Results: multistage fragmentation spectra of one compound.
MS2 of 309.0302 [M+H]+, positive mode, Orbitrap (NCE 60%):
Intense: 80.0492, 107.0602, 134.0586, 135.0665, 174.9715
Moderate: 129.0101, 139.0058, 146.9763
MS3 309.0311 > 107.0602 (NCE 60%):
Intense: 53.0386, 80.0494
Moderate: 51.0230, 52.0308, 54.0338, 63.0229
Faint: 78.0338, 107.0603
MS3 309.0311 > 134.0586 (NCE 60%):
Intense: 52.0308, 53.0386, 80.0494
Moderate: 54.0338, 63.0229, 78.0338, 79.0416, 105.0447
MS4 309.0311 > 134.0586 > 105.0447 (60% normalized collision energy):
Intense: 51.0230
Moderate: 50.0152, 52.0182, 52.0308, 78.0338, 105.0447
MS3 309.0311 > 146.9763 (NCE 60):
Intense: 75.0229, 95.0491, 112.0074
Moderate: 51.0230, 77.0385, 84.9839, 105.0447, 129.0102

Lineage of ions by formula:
C13H11Cl2N4O+ -(C7H5Cl2O)-> C6H6N4+ -(HN2)-> C6H5N2+
C13H11Cl2N4O+ -(C7H6N4O)-> C6H5Cl2+
Formula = C13H10Cl2N4O
Smiles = Oc1c(Cl)cc(Cl)cc1CNc1ccc2n[nH]nc2c1
